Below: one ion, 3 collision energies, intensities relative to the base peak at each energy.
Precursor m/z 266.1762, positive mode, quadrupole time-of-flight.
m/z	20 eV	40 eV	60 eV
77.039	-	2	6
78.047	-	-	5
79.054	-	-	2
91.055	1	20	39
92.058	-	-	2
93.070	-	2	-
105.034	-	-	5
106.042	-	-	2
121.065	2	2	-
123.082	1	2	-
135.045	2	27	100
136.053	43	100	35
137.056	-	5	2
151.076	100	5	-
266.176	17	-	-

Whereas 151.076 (C9H11O2+) is the most intense fragment under gentle conditions, 135.045 (C8H7O2+) prevails under harsh ones.
1. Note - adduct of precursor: [M+H]+
2. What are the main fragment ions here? 151.076 C9H11O2+, 136.053 C8H8O2+, 135.045 C8H7O2+, 91.055 C7H7+
3. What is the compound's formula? C15H23NO3
4. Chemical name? 4-{[(2,3-dimethoxyphenyl)methyl]amino}cyclohexan-1-ol
5. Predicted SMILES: COc1cccc(CNC2CCC(O)CC2)c1OC
